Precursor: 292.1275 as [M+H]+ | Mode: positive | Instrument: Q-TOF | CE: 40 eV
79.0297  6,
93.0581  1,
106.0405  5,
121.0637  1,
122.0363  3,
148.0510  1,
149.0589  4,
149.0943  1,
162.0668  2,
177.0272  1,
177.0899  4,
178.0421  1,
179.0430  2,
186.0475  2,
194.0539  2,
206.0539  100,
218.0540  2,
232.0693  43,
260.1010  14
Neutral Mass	291.1195
Formula	C12H16F3N3O2
Smiles	COC1CCN(c2ccc(OCC(F)(F)F)nn2)CC1
